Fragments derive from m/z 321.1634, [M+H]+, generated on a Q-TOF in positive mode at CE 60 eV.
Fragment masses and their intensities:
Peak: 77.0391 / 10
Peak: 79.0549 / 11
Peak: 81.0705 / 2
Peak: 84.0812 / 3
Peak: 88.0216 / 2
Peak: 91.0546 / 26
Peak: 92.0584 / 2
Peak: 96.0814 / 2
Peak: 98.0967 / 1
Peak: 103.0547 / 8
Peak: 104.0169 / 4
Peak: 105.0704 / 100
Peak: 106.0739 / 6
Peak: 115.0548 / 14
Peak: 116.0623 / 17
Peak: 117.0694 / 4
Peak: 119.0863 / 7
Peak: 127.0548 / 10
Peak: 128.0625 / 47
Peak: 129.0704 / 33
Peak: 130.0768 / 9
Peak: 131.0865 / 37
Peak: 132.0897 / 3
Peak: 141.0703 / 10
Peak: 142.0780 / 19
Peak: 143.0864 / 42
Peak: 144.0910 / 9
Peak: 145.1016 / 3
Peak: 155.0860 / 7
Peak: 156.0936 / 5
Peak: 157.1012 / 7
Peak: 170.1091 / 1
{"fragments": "143.0864 C11H11+; 131.0865 C10H11+; 129.0704 C10H9+; 128.0625 C10H8+; 105.0704 C8H9+", "formula": "C17H24N2O2S", "rdbe": "7", "groups": "amide; thioether; benzene ring", "smiles": "Cc1cccc(C2CCCCCN2C(=O)CSCC(N)=O)c1", "name": "2-({2-[2-(3-methylphenyl)azepan-1-yl]-2-oxoethyl}sulfanyl)acetamide"}
